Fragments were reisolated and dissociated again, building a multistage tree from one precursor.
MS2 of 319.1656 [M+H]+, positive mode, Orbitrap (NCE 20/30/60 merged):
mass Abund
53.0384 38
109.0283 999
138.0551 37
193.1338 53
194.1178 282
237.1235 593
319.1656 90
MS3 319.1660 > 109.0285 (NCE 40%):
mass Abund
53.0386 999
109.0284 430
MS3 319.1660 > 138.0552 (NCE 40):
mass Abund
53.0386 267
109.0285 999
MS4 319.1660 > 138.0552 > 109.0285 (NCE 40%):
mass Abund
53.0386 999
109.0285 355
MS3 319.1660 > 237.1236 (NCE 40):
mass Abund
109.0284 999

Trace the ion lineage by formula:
C17H23N2O4+ -(C11H18N2O2)-> C6H5O2+
C17H23N2O4+ -(C10H15NO2)-> C7H8NO2+ -(CH3N)-> C6H5O2+
C17H23N2O4+ -(C5H6O)-> C12H17N2O3+
1. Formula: C17H22N2O4
2. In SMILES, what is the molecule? Cc1ccc(C(=O)NCC(C)(C)CNC(=O)c2ccc(C)o2)o1
